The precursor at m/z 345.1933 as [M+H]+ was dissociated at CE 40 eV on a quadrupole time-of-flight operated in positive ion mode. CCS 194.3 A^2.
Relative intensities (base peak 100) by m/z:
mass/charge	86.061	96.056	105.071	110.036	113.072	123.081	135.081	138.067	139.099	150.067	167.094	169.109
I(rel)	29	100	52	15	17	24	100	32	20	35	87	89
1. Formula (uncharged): C18H24N4O3
2. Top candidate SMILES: Cc1cc(C)cc(OCCC(=O)Nc2cnn(CC(=O)N(C)C)c2)c1
